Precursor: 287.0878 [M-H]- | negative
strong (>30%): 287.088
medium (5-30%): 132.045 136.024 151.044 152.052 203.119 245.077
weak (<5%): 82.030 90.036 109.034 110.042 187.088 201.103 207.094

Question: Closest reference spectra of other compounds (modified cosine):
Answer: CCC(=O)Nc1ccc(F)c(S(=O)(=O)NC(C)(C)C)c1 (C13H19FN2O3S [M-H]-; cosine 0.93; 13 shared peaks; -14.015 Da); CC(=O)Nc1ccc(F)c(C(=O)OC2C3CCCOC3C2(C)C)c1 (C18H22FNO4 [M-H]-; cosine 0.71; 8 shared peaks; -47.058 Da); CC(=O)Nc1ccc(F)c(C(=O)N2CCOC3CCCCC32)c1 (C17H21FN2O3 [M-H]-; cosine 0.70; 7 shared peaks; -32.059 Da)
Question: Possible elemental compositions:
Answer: C12H14F6O (+0.7 ppm), C12H17FN2O3S (+2.4 ppm), C15H13F5 (+4.6 ppm), C20H16S (-7.6 ppm); 43 CHNOPSFCl formulas within 10 ppm
Question: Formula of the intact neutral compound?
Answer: C12H17FN2O3S
Question: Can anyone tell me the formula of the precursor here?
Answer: C12H16FN2O3S-
Question: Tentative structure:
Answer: O=C(C)Nc1ccc(F)c(S(=O)(=O)NC(C)(C)C)c1
Question: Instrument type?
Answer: Bruker timsTOF Pro 2
Question: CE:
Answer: stepped 20/40/60 eV
